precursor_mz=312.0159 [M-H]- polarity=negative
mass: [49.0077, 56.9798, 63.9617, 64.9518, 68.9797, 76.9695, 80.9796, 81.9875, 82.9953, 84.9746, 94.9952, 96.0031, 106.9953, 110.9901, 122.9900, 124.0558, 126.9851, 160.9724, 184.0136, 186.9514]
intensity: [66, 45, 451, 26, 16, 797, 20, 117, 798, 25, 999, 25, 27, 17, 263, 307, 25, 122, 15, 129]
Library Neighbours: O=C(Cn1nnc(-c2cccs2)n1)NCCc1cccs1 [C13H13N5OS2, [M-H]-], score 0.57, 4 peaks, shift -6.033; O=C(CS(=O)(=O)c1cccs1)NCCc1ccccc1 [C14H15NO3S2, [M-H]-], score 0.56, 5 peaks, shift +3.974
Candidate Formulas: C8H13ClN3O6P (+0.4 ppm), C8H4F5N5O3 (-0.8 ppm), C13H12FNO3S2 (-3.5 ppm), C13H9F2NO4S (+3.6 ppm); 39 CHNOPSFCl formulas within 5 ppm
Formula: C13H12FNO3S2
Precursor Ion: C13H11FNO3S2-
Fragments: 186.9514 C6H3O3S2-; 124.0558 C7H7FN-; 82.9953 C4H3S-; 81.9875 C4H2S-; 76.9695 CHO2S-; 63.9617 O2S-
Smiles: c1(C)ccc(F)cc1NC(=O)CS(=O)(=O)c1cccs1
Instrument: Orbitrap ID-X
Collision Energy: NCE 60
